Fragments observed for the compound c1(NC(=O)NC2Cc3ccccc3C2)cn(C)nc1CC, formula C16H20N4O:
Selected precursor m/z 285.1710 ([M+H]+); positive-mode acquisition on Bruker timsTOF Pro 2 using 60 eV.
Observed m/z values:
Big peaks (30-100%):
69.045 [C3H5N2+] / 81.045 [C4H5N2+] / 91.054 [C7H7+] / 95.061 [C5H7N2+] / 115.054 [C9H7+] / 117.070 [C9H9+] / 124.051 [C5H6N3O+] / 152.082 [C7H10N3O+]
Mid-size peaks (5-30%):
68.050 [C4H6N+] / 80.049 [C5H6N+] / 82.053 [C4H6N2+] / 82.065 / 83.060 [C4H7N2+] / 96.056 [C4H6N3+] / 97.040 [C4H5N2O+] / 109.076 [C6H9N2+] / 122.035 [C5H4N3O+] / 135.055 [C7H7N2O+] / 136.051 [C6H6N3O+] / 137.059 [C6H7N3O+]
